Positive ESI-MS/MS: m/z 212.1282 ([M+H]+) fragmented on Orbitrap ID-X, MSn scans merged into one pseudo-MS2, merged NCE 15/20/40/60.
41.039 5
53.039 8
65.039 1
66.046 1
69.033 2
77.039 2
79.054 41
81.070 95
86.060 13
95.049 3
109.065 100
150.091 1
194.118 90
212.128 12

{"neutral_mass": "211.1208", "formula": "C11H17NO3", "fragments": "194.118 C11H16NO2+; 109.065 C7H9O+; 81.070 C6H9+", "groups": "carboxylic acid; lactam", "smiles": "O=C(O)C1CCCCC1N1CCCC1=O"}
